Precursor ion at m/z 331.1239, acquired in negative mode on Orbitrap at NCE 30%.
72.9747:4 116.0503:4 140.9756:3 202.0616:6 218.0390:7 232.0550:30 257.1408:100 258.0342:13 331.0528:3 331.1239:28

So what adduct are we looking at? [M-H]-
Which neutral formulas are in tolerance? C10H19F3N4O5 (+1.3 ppm), C11H23F3N4S2 (-1.3 ppm), C16H20N4O2S (+1.4 ppm), C13H18F2N4O4 (+4.7 ppm); 29 CHNOPSFCl formulas within 5 ppm
Which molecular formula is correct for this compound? C16H20N4O2S
Main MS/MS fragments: 258.0342 C12H8N3O2S-; 232.0550 C11H10N3OS-; 218.0390 C10H8N3OS-; 72.9747 C2HOS-
Structure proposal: CC(C)(C)NC(=O)CSc1nc(=O)c(-c2ccccc2)c(N)[nH]1
